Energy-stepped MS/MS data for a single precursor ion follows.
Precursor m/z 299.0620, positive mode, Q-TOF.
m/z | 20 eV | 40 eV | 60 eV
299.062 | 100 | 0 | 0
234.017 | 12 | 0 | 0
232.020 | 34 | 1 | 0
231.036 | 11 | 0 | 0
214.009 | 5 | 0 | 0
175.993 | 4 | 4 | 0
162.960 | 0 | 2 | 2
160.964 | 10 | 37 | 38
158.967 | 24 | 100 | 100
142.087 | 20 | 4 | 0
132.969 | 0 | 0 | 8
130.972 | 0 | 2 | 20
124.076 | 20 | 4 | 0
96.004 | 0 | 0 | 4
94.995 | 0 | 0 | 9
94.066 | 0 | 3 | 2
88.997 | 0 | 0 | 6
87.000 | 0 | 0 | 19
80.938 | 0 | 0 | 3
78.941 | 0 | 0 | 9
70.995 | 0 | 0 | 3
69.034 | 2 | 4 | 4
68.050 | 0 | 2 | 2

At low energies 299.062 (C13H16ClN2O2S+) dominates the spectrum; 158.967 (C6H4ClOS+) does so at high energies.
ADDUCT: [M+H]+
FRAGMENTS: 231.036 C9H12ClN2OS+, 158.967 C6H4ClOS+, 130.972 C5H4ClS+, 124.076 C7H10NO+
FORMULA: C13H15ClN2O2S
SMILES: Cc1csc(C(=O)N2CC(NC(=O)C3CC3)C2)c1Cl
